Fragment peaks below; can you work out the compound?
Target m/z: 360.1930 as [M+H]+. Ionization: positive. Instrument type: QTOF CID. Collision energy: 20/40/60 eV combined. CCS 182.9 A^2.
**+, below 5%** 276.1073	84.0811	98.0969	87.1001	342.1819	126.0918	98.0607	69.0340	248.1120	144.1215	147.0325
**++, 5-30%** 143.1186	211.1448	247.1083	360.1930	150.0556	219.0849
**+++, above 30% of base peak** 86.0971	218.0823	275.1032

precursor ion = C19H26N3O4+
fragments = 275.1032 C14H15N2O4+; 218.0823 C12H12NO3+; 211.1448 C11H19N2O2+; 143.1186 C7H15N2O+; 86.0971 C5H12N+
neutral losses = C5H11N (piperidine) to 275.1032
formula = C19H25N3O4
rdbe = 9
groups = amide, methoxy, nitrile, benzene ring, piperidine
smiles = COc1cc(C#N)ccc1OCCCC(=O)NCC(=O)N1CCCCC1
